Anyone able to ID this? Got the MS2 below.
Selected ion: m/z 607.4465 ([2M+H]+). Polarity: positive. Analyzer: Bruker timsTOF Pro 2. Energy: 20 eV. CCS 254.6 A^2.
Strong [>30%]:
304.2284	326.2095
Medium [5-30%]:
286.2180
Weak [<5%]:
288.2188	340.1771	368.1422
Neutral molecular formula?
C19H29NO2
Report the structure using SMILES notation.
CC(C)c1cccc(CC(=O)NCC2(O)CCCC2(C)C)c1
